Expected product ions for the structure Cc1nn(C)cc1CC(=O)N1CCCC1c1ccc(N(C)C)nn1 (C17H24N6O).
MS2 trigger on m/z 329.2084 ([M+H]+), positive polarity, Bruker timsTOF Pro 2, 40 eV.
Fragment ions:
strong (>30%): 176.1186 [C10H14N3+]
medium (5-30%): 193.1453 [C10H17N4+] 174.1042 [C10H12N3+] 164.1184 [C9H14N3+] 161.0953 133.0759 [C8H9N2+] 109.0755 [C6H9N2+]
